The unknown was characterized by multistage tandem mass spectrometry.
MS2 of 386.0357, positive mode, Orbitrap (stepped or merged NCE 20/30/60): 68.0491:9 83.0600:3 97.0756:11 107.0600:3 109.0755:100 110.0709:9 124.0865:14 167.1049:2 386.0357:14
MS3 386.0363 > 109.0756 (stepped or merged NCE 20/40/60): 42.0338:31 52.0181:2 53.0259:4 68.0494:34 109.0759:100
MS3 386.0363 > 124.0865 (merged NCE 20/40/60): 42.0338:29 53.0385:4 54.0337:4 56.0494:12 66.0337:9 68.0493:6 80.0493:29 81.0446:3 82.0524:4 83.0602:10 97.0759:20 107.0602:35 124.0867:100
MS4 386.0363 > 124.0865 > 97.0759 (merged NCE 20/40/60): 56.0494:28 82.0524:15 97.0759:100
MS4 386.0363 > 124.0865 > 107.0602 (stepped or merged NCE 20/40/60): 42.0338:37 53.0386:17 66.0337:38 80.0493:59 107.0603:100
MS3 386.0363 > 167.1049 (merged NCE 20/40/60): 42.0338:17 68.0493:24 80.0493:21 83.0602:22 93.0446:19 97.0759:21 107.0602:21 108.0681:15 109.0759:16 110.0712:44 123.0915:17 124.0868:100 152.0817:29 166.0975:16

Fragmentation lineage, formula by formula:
C14H17IN3O2+ -(C8H8INO2)-> C6H9N2+
C14H17IN3O2+ -(C8H7IO2)-> C6H10N3+ -(CHN)-> C5H9N2+
C14H17IN3O2+ -(C8H7IO2)-> C6H10N3+ -(H3N)-> C6H7N2+
C14H17IN3O2+ -(C6H4IO)-> C8H13N3O+
Adduct: [M+H]+
Formula: C14H16IN3O2
Smiles: Cc1nn(C)cc1CNC(=O)COc1ccc(I)cc1
